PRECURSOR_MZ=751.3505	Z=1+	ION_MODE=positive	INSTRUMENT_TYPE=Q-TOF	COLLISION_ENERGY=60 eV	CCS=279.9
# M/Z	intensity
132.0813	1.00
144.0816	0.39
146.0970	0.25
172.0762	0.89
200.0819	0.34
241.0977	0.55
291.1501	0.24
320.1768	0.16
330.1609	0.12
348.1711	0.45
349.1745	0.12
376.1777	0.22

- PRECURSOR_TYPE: [2M+H]+
- What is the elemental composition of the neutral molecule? C21H21N5O2
- Annotate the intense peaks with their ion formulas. 376.1777 C21H22N5O2+; 200.0819 C11H10N3O+; 144.0816 C10H10N+; 132.0813 C9H10N+
- Proposed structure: Cc1ccc(-n2nnc(C(=O)Nc3ccc4c(c3)C(=O)N(C)CC4)c2C)cc1
